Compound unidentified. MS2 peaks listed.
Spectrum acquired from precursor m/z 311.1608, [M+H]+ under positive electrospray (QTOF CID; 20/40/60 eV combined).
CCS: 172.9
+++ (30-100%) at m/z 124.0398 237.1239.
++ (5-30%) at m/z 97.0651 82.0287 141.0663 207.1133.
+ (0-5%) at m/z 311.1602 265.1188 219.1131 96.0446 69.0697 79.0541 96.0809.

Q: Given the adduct [M+H]+, what is the neutral mass? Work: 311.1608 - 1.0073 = 310.1535 Da.
Against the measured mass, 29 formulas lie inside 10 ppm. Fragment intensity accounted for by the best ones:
C15H22N2O5 +2.1 ppm, 100%
C9H23N6O4P +5.4 ppm, 64%
C13H19FN6O2 -5.9 ppm, 65%
C14H23N4O2P -7.5 ppm, 65%
Scoring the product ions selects C15H22N2O5 (mass error +2.1 ppm, RDBE 6).
Candidate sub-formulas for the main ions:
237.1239 C12H17N2O3+, loss of C3H6O2 (methyl acetate or propionic acid)
141.0663 C6H9N2O2+, loss of C9H14O3
124.0398 C6H6NO2+, loss of C9H17NO3
97.0651 C6H9O+, loss of C9H14N2O4
82.0287 C4H4NO+, loss of C11H19NO4
Matched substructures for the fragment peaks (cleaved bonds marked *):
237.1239 *C(NC(=O)c1nc(C)oc1C)C1CCOCC1
141.0663 *NC(=O)c1nc(C)oc1C
124.0398 *C(=O)c1nc(C)oc1C
97.0651 *C(*)C1CCOCC1
Solution: ethyl 2-[(2,5-dimethyl-1,3-oxazol-4-yl)formamido]-2-(oxan-4-yl)acetate (C15H22N2O5), SMILES CCOC(=O)C(NC(=O)c1nc(C)oc1C)C1CCOCC1.
